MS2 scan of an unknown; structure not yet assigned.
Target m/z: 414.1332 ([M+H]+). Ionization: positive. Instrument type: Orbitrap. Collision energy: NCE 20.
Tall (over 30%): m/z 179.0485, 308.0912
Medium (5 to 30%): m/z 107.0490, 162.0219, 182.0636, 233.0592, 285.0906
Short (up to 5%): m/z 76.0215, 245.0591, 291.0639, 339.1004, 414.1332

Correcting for [M+H]+, the parent compound comes out at 414.1332 - 1.0073 = 413.1259 Da.
Accurate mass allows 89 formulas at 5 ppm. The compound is C17H23N3O7S (+0.6 ppm, 8 rings plus double bonds).
Explained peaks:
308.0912 C10H18N3O6S+, loss of C7H6O
285.0906 C12H17N2O4S+, loss of pyroglutamic acid (C5H7NO3)
233.0592 C8H13N2O4S+, loss of C9H11NO3
182.0636 C9H12NOS+, loss of C8H12N2O6
179.0485 C5H11N2O3S+, loss of C12H13NO4
162.0219 C5H8NO3S+, loss of C12H16N2O4
107.0490 C7H7O+, loss of C10H17N3O6S; hydroxybenzyl
Give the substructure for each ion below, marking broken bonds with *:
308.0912 *SCC(NC(=O)CCC(N)C(=O)O)C(=O)NCC(=O)O
285.0906 *NC(CSCc1ccc(O)cc1)C(=O)NCC(=O)O
182.0636 *NC(*)CSCc1ccc(O)cc1
179.0485 *NC(CS*)C(=O)NCC(=O)O
The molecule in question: S-(4-Hydroxybenzyl)glutathione (C17H23N3O7S), SMILES NC(CCC(=O)NC(CSCc1ccc(O)cc1)C(=O)NCC(=O)O)C(=O)O.
Which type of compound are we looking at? Organic acids and derivatives / Carboxylic acids and derivatives
